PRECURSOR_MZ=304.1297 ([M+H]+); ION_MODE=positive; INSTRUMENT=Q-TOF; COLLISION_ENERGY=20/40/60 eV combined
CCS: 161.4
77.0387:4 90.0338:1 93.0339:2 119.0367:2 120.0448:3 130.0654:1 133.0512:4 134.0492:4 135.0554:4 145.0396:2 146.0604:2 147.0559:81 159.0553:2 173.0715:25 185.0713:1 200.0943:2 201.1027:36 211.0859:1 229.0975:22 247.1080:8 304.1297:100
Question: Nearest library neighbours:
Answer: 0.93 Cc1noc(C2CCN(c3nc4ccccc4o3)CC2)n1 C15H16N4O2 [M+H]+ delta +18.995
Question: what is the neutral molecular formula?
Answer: C15H17N3O4
Question: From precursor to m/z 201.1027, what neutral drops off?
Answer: C3H5NO3
Question: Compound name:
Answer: carbamoylmethyl 1-(1,3-benzoxazol-2-yl)piperidine-4-carboxylate
Question: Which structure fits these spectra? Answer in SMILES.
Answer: O=C(N)COC(=O)C1CCN(c2nc3ccccc3o2)CC1
